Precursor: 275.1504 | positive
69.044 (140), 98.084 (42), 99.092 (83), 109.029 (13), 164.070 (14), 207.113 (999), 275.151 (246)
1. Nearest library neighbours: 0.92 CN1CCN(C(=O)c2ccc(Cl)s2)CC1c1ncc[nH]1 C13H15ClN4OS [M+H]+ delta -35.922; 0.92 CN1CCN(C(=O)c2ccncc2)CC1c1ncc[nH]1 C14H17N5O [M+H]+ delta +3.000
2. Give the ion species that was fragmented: [M+H]+
3. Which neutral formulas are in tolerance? C14H18N4O2 (+0.5 ppm), C14H26OS2 (+2.2 ppm), C9H21F3N4S (-2.8 ppm); 13 CHNOPSFCl formulas within 10 ppm
4. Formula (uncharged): C14H18N4O2
5. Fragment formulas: 207.113 C11H15N2O2+, 99.092 C5H11N2+, 98.084 C5H10N2+, 69.044 C3H5N2+
6. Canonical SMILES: CN1CCN(C(=O)Cc2ccoc2)CC1c1ncc[nH]1
7. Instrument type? Bruker timsTOF Pro 2
8. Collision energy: 20 eV
9. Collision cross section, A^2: 156.9
